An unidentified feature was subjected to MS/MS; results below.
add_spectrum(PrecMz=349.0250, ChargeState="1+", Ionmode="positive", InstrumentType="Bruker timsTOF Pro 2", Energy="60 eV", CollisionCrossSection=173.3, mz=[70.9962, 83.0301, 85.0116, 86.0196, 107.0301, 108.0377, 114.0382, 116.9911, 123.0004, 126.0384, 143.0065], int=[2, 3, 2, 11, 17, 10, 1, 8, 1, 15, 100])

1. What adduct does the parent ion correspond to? [M+H]+
2. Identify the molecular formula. C13H14ClFN2O2S2
3. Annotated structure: Cc1nc(CNS(=O)(=O)Cc2ccc(F)c(Cl)c2)sc1C
4. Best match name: 1-(3-chloro-4-fluorophenyl)-N-[(4,5-dimethyl-1,3-thiazol-2-yl)methyl]methanesulfonamide
